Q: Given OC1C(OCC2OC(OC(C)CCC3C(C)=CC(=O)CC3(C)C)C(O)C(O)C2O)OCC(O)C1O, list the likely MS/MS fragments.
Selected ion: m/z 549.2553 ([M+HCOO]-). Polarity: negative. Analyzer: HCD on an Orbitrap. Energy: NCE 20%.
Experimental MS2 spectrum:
30-100%: [503.2476 [C24H39O11-]; 371.2043 [C19H31O7-]]
5-30%: [149.0450 [C5H9O5-]]
